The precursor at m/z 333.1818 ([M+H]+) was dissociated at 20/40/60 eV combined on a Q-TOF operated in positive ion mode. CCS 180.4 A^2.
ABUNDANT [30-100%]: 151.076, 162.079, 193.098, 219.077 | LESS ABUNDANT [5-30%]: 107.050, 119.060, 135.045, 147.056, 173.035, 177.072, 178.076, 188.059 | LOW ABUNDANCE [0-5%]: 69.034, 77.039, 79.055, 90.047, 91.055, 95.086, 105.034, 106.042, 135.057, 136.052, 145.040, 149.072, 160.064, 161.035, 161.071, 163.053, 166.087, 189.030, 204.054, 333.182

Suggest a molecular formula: C18H24N2O4. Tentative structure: COc1ccc(Cc2noc(C3CCOC3C(C)C)n2)cc1OC.
